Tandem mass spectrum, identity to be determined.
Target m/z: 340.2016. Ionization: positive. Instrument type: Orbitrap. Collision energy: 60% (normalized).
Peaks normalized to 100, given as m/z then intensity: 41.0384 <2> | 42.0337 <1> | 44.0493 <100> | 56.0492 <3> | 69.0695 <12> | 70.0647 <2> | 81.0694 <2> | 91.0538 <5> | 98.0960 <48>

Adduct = [M+H]+
Formula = C20H25N3O2
Smiles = Cc1cccc(OCC2CCCN(C(=O)NCc3ccccc3)C2)n1
